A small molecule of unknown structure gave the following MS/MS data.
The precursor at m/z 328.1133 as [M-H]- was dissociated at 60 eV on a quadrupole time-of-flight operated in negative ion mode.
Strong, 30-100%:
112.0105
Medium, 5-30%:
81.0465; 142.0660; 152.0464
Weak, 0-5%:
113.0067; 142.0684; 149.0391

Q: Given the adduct [M-H]-, what is the neutral mass? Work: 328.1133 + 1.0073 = 329.1206 Da.
Accurate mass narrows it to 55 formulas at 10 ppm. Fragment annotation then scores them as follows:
C14H20FN3O3S -1.1 ppm, 100%
C8H21FN7O2PS +2.0 ppm, 100%
C17H19N3O2S +2.4 ppm, 100%
C9H15F4N7O2 -5.3 ppm, 100%
C10H16FN9OS +7.1 ppm, 100%
Fragment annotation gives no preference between C17H19N3O2S and C9H15F4N7O2; C17H19N3O2S is the formula (+2.4 ppm, RDBE 10).
Can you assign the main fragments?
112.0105 C4H4N2S-, loss of C13H14NO2
81.0465 C4H5N2-, loss of C13H13NO2S
Everything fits Cc1ccc(Cc2sc(NC(=O)C3CCC(=O)N3)nc2C)cc1, a C17H19N3O2S molecule.
